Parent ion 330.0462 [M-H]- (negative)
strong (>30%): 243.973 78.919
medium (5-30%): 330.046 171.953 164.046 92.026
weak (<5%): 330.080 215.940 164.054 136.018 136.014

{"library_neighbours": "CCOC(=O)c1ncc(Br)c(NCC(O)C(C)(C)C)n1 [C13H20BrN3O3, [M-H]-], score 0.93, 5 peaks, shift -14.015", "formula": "C12H18BrN3O3", "fragments": "243.973 C7H7BrN3O2-; 171.953 C4H3BrN3-; 164.046 C7H6N3O2-; 78.919 Br-", "smiles": "CCOC(=O)c1ncc(Br)c(NCC(C)(C)CO)n1", "instrument": "Bruker timsTOF Pro 2", "collision_energy": "40 eV", "ccs": "169.7"}
